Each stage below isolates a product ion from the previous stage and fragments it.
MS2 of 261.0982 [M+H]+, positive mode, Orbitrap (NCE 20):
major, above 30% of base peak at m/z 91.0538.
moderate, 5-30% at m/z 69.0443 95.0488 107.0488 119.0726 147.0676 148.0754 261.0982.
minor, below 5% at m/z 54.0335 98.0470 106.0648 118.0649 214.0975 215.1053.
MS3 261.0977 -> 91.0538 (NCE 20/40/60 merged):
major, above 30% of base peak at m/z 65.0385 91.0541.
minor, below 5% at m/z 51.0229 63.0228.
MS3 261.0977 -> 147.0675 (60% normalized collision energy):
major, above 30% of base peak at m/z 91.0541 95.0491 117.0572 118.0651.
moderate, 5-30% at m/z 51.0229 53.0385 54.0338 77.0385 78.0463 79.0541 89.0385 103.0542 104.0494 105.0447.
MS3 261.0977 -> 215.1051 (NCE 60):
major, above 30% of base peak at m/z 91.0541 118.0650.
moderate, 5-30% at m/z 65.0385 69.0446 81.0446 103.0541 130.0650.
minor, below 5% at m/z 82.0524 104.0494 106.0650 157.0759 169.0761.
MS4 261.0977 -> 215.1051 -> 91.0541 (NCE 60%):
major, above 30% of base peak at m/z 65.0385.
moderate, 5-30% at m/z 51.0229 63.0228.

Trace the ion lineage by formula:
C12H13N4O3+ -(C5H6N4O3)-> C7H7+
C12H13N4O3+ -(NO2)-> C12H13N3O+ -(C5H6N3O)-> C7H7+
- Elemental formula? C12H12N4O3
- Candidate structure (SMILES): O=C(Cn1ccnc1[N+](=O)[O-])NCc1ccccc1
- Name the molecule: Benznidazole
